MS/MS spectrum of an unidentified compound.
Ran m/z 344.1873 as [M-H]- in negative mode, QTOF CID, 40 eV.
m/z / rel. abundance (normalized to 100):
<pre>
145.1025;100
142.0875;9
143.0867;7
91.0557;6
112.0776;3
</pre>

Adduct [M-H]- -> M = 344.1873 + 1.0073 = 345.1946 Da
10 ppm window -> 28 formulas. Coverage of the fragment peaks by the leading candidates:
C13H27N7O2S -0.3 ppm, 98%
C20H27NO4 +1.6 ppm, 98%
C14H28N5O3P +4.6 ppm, 98%
C16H23N7O2 +9.4 ppm, 98%
Both C20H27NO4 and C16H23N7O2 account for the product ions equally. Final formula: C20H27NO4 (+1.6 ppm, RDBE 8).
Main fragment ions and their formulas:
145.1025 C11H13-, loss of C9H13NO4
143.0867 C11H11-, loss of C9H15NO4
142.0875 C7H12NO2-, loss of C13H14O2
91.0557 C7H7-, loss of C13H19NO4
These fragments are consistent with 2-{[1-(3-methyloxane-3-carbonyl)piperidin-4-yl]methyl}benzoic acid, C20H27NO4 (OC(=O)c1ccccc1CC1CCN(C(=O)C2(C)CCCOC2)CC1).
